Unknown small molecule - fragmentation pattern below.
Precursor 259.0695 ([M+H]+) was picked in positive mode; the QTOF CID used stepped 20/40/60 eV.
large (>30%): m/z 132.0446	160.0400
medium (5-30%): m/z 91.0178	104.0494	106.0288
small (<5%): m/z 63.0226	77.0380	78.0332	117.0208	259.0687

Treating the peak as [M+H]+ leaves a neutral of 259.0695 - 1.0073 = 258.0622 Da.
Elemental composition C11H9F3N2O2 (+2.4 ppm, RDBE 7), picked from 27 formulas within 10 ppm.
Fragments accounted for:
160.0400 C9H6NO2+, loss of C2H4F3N
132.0446 C8H6NO+, loss of C3H4F3NO
104.0494 C7H6N+, loss of C4H4F3NO2
Best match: Cc1nc2c(C(=O)NCC(F)(F)F)cccc2o1 [C11H9F3N2O2]
